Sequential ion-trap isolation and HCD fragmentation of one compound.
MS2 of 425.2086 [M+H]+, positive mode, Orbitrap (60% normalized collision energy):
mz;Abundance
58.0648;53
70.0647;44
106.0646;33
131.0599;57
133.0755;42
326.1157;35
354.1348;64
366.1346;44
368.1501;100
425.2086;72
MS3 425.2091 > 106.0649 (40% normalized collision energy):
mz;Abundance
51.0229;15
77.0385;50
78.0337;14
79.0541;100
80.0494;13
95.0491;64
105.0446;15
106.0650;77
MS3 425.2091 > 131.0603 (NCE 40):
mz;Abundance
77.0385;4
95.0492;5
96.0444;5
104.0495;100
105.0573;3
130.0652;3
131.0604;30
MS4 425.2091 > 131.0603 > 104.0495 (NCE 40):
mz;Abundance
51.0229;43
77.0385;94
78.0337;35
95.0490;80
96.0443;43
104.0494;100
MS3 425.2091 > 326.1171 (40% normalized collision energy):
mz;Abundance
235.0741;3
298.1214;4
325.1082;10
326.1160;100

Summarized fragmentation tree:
C25H25N6O+ -(C5H11N2)-> C20H14N4O+
FORMULA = C25H24N6O
CLASS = Benzimidazoles / Phenylbenzimidazoles
NAME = Pibenzimol
SMILES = c12cc(-c3nc4ccc(N5CCN(C)CC5)cc4[nH]3)ccc1nc(-c1ccc(O)cc1)[nH]2
